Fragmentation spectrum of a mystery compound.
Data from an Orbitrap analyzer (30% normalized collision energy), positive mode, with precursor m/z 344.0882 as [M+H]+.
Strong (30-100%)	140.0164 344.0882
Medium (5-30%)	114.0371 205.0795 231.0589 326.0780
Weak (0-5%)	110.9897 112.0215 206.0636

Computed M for [M+H]+: 344.0882 - 1.0073 = 343.0809
Accurate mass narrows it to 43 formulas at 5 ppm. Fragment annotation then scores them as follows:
C17H17N3OS2 -1.1 ppm, 100%
C11H16F3N3O4S -1.3 ppm, 100%
C14H15F2N3O3S +2.1 ppm, 96%
C12H20F2NO4PS -2.8 ppm, 99%
C14H18FN3O2S2 -4.4 ppm, 96%
Coverage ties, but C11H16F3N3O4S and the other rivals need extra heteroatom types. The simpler C17H17N3OS2 is right (-1.1 ppm; RDBE 11).
Fragments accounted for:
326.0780 C17H16N3S2+, loss of water (H2O)
231.0589 C12H11N2OS+, loss of C5H7NS
205.0795 C11H13N2S+, loss of C6H5NOS
140.0164 C6H6NOS+, loss of C11H12N2S
114.0371 C5H8NS+, loss of C12H10N2OS
Fragmentation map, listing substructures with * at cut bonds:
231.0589 *C(=O)Nc1nc(-c2ccc(C)cc2)c(C)s1
205.0795 *Nc1nc(-c2ccc(C)cc2)c(C)s1
140.0164 *C(=O)c1sc(C)nc1C
114.0371 *c1sc(C)nc1C
The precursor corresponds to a C17H17N3OS2 species with structure Cc1sc(NC(=O)c2sc(C)nc2C)nc1-c1ccc(C)cc1.
